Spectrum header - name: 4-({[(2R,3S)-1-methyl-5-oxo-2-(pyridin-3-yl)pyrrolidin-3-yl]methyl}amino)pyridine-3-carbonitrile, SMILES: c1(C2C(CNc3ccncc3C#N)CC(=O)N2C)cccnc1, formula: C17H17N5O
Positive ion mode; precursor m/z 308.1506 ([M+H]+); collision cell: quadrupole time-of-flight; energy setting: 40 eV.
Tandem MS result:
80.049 5 C5H6N+
92.050 4 C6H6N+
105.045 13 C6H5N2+
117.058 15 C8H7N+
118.065 24 C8H8N+
120.056 23 C6H6N3+
120.082 5 C8H10N+
121.077 15 C7H9N2+
130.066 19 C9H8N+
131.049 4 C9H7O+
132.056 100 C7H6N3+
135.092 5 C8H11N2+
146.061 17 C9H8NO+
158.060 4 C10H8NO+
158.071 4 C9H8N3+
175.088 8 C10H11N2O+
177.103 26 C10H13N2O+
189.103 10 C11H13N2O+
249.113 3 C15H13N4+
308.153 3 C17H18N5O+
